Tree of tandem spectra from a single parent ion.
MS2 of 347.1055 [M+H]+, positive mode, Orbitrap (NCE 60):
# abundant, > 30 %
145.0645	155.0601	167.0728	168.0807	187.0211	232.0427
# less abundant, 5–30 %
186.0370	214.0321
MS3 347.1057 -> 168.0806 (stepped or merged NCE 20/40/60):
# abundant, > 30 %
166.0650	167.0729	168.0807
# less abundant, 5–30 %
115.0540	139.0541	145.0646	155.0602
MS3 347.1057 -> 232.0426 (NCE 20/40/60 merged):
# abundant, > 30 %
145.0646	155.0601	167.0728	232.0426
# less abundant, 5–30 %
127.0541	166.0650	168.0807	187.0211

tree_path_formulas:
C17H19N2O4S+ -(C5H9NO4S)-> C12H10N+
C17H19N2O4S+ -(C5H9NO2)-> C12H10NO2S+
FORMULA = C17H18N2O4S
SMILES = CC(C(=O)N1CCOCC1)N1c2cccc3cccc(c23)S1(=O)=O
